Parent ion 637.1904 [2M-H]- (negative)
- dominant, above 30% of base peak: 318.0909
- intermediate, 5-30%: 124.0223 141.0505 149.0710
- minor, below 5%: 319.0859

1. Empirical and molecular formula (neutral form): C15H17N3O3S
2. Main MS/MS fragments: 149.0710 C8H9N2O-, 124.0223 C6H6NS-
3. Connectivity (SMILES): CCc1nc(CNC(=O)NCc2ccc(C(=O)O)cc2)cs1
4. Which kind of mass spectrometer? Bruker timsTOF Pro 2
5. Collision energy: 40 eV
6. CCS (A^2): 257.9
